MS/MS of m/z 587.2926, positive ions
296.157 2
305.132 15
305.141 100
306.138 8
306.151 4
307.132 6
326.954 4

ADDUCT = [2M+Na]+
NEUTRAL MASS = 282.1514
FORMULA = C13H22N4OS
FRAGMENTS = 305.141 C13H22N4NaOS+
SMILES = CC(C)C1CN(C(=O)NCc2cnn(C)c2)CCS1
INSTRUMENT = Bruker timsTOF Pro 2
COLLISION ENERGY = 20/40/60 eV combined
CCS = 235.3
